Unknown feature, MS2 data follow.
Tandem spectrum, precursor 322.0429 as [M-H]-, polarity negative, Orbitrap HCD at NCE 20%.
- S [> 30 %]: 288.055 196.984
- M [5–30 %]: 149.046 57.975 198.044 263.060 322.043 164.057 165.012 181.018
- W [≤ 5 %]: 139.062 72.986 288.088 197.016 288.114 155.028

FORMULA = C12H13N5O2S2
SMILES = Cn1nccc1C(=O)NC(=S)NNC(=O)Cc1cccs1
